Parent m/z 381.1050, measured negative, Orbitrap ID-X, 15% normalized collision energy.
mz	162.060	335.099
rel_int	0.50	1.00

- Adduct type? [M+HCOO]-
- Candidate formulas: C12H18F2N4O3S (+0.1 ppm), C10H20F3N2O5P (+1.8 ppm), C15H20N4OS2 (-3.1 ppm), C7H22ClFN8S2 (-4.0 ppm); 41 CHNOPSFCl formulas within 5 ppm
- Which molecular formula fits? C12H18F2N4O3S
- Report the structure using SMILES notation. CC1CCN(C(=O)Nc2cnn(CC(F)F)c2)CCS1(=O)=O
- Name: N-[1-(2,2-difluoroethyl)-1H-pyrazol-4-yl]-7-methyl-1,1-dioxo-1lambda6,4-thiazepane-4-carboxamide
